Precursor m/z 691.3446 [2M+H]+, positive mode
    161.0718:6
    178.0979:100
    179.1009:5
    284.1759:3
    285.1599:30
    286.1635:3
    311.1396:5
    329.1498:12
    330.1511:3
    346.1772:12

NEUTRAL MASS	345.1689
FORMULA	C18H23N3O4
FRAGMENTS	329.1498 C18H21N2O4+, 285.1599 C17H21N2O2+, 178.0979 C9H12N3O+
SMILES	O=C(Nc1ccc2c(c1)N(C(N)=O)CC2)C1(C(=O)O)CCCCCC1
INSTRUMENT	Bruker timsTOF Pro 2
COLLISION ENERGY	40 eV
CCS	266.6
